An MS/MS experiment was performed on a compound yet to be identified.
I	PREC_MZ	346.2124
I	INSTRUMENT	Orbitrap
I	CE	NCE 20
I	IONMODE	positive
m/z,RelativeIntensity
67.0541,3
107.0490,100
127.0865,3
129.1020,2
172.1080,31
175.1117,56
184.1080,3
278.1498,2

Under [M+H]+, neutral M equals 346.2124 - 1.0073 = 345.2051 Da.
Formula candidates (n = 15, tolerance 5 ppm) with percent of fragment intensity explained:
C19H27N3O3 -0.3 ppm, 100%
C12H27N9OS -2.3 ppm, 100%
C13H28N7O2P +2.6 ppm, 100%
Result: C19H27N3O3 (-0.3 ppm, RDBE 8). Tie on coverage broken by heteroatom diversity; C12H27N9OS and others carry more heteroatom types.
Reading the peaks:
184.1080 C8H14N3O2+, loss of C11H14O
175.1117 C12H15O+, loss of C7H13N3O2
172.1080 C7H14N3O2+, loss of C12H14O
107.0490 C7H7O+, loss of C12H21N3O2
Substructure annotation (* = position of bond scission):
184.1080 *CNC(=O)N1CC(=O)N(C)C(C)C1
175.1117 *Cc1ccccc1OC1CCCC1
172.1080 *NC(=O)N1CC(=O)N(C)C(C)C1
107.0490 *Cc1ccccc1O*
With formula C19H27N3O3, the structure that explains the spectrum is CC1CN(C(=O)NCc2ccccc2OC2CCCC2)CC(=O)N1C.
This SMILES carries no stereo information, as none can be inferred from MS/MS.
